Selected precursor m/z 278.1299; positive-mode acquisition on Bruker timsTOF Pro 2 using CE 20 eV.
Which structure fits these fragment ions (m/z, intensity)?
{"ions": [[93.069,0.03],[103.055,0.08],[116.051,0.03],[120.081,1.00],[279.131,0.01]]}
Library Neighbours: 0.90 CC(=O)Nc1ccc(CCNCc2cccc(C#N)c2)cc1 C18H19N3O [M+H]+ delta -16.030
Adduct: [M+H-CH3OH]+
Neutral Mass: 309.1477
Formula: C18H19N3O2
Rdbe: 11
Groups: methoxy; nitrile; urea; benzene ring
Smiles: COC(CNC(=O)NCc1ccc(C#N)cc1)c1ccccc1
